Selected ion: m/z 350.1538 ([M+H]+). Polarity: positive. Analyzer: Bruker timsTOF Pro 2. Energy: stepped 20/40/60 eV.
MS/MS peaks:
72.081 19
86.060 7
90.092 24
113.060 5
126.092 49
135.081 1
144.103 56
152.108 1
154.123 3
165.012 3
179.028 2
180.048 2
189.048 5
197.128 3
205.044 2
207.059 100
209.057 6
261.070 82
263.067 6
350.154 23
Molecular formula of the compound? C17H23N3O3S
SMILES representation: CC(CO)N(C)C(=O)CCn1cnc2sc3c(c2c1=O)CCCC3
